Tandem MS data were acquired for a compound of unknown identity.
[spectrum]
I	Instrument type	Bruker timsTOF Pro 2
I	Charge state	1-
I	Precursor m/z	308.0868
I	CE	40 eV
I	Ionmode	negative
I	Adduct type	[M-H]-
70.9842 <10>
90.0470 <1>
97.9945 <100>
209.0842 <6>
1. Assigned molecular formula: C17H15N3OS
2. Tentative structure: O=C(Nc1ccccc1)c1ccc(CSc2ncc[nH]2)cc1
3. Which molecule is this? 4-[(1H-imidazol-2-ylsulfanyl)methyl]-N-phenylbenzamide
